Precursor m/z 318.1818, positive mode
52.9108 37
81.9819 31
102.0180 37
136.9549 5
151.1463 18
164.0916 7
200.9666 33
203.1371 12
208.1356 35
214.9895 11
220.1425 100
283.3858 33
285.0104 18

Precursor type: [M+H]+. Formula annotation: C17H23N3O3. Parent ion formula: C17H24N3O3+. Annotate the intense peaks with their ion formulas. 220.1425 C12H18N3O+; 164.0916 C9H12N2O+. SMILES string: CCc1cccnc1C(=O)N1CCN(C(=O)C2CCCO2)CC1. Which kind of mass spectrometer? Bruker timsTOF Pro 2. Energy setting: stepped 20/40/60 eV. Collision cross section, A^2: 247.9.
